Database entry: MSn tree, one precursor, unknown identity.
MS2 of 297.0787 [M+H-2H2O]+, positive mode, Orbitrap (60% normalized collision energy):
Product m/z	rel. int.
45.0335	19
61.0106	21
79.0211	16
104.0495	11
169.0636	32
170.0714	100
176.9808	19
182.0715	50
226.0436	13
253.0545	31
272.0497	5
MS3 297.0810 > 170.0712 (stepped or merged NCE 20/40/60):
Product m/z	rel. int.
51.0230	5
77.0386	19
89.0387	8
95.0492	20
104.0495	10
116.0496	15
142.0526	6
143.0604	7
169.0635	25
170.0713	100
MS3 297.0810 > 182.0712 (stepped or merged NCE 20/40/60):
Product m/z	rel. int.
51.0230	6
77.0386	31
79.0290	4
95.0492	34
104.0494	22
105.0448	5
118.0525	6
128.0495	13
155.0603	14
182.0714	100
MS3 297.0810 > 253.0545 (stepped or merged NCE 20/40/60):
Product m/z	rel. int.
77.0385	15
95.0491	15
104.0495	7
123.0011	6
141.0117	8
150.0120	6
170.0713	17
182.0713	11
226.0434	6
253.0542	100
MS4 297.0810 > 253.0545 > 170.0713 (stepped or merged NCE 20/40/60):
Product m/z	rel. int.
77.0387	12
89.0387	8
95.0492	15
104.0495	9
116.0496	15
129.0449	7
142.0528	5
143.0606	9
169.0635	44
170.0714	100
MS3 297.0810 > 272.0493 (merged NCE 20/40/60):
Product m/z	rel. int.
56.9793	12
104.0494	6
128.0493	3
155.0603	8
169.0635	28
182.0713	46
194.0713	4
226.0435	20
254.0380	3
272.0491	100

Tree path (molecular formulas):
C17H14ClN2O+ -(C2H4O)-> C15H10ClN2+
FORMULA: C17H17ClN2O3
NAME: N-(5-chloro-2-methylphenyl)-2-(oxolan-3-yloxy)pyridine-4-carboxamide
SMILES: Cc1ccc(Cl)cc1NC(=O)c1ccnc(OC2CCOC2)c1
